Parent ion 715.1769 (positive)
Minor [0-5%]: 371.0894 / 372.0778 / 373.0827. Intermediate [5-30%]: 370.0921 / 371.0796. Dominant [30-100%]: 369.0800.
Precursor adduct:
[2M+Na]+
exact_mass_neutral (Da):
346.0922
Deduce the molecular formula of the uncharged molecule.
C16H18N4OS2
Instrument:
Bruker timsTOF Pro 2
Energy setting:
20/40/60 eV combined
